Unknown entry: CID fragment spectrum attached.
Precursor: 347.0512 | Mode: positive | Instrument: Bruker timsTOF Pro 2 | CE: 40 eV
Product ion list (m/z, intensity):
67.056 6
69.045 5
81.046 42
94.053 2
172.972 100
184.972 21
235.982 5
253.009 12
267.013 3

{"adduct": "[M+H]+", "neutral_mass": "346.0429", "precursor_ion": "C15H16BrN4O+", "fragments": "253.009 C9H10BrN4+; 235.982 C9H7BrN3+; 184.972 C6H6BrN2+; 172.972 C5H6BrN2+; 81.046 C4H5N2+; 69.045 C3H5N2+; 67.056 C5H7+", "formula": "C15H15BrN4O", "rdbe": "10", "groups": "amide, pyridine, imidazole, aryl bromide", "smiles": "c1cnc(CN(C(=O)C2CC=CC2)c2cncc(Br)c2)[nH]1"}
